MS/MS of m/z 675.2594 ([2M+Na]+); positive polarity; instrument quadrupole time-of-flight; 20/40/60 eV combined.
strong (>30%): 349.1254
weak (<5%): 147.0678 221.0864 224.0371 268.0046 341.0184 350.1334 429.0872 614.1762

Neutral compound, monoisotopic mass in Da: 326.1354. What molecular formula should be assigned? C15H17F3N4O. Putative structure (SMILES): O=C(Cc1cc(F)c(F)cc1F)NCc1nnc(C(C)C)n1C.
